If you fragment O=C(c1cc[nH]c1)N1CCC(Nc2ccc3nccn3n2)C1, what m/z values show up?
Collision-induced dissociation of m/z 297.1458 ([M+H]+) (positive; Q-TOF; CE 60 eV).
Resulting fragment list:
**big peaks [> 30 %]** 135.068; 94.030
**mid-size peaks [5–30 %]** 161.083; 120.057; 108.056; 106.053; 96.045; 81.045; 78.034
**small peaks [≤ 5 %]** 176.094; 175.099; 173.084; 159.067; 134.060; 132.057; 118.041; 93.045; 84.057; 68.050
CCS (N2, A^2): 172.9
